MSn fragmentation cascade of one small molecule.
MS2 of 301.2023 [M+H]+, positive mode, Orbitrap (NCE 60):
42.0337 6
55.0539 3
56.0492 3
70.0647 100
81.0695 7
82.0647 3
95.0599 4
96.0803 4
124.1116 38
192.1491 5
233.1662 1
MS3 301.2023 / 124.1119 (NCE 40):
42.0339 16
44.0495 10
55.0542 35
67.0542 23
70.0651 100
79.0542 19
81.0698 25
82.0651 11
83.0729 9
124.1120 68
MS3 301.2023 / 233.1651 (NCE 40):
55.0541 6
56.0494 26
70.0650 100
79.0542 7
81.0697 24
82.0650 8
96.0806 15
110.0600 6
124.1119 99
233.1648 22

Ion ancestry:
C17H25N4O+, minus C9H11N3O gives C8H14N+
C17H25N4O+, minus C3H4N2 gives C14H21N2O+
formula	C17H24N4O
smiles	Cc1cccc(OCC2CCCN(CCn3cccn3)C2)n1
